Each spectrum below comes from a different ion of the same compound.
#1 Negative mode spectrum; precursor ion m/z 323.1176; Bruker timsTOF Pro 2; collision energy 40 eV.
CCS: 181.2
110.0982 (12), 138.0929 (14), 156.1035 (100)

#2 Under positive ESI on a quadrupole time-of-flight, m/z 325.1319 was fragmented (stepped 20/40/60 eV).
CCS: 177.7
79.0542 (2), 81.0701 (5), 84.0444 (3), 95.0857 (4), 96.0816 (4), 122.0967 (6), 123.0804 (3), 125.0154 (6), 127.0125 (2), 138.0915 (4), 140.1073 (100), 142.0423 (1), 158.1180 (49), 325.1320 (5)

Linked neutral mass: 324.1249 from 323.1176 as [M-H]-, 324.1246 from 325.1319 as [M+H]+
Assigned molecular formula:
C16H21ClN2O3
For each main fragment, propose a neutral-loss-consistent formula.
from the [M+H]+ precursor, 158.1180 C8H16NO2+; 140.1073 C8H14NO+; 125.0154 C7H6Cl+; 122.0967 C8H12N+; 81.0701 C6H9+
Candidate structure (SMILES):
O=C(O)CCC1CCCCN1C(=O)NCc1cccc(Cl)c1
What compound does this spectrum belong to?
3-(1-{[(3-chlorophenyl)methyl]carbamoyl}piperidin-2-yl)propanoic acid
